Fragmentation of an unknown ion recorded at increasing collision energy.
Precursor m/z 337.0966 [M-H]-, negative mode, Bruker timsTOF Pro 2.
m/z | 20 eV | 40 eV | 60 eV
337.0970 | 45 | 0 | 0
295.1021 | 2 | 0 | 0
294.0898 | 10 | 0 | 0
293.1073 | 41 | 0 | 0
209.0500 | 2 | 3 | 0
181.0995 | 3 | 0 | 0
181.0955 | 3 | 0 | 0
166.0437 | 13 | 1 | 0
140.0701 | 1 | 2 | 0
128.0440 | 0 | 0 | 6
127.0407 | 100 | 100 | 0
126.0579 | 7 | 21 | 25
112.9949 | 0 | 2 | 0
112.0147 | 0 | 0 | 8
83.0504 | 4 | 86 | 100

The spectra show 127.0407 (C6H7O3-) as the strongest signal at low energy, with 83.0504 (C5H7O-) taking its place at high energy.
- What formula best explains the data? C16H19ClN2O4
- Report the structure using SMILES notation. CC(C)(CC(=O)N1CCNC(=O)C1c1ccccc1Cl)C(=O)O
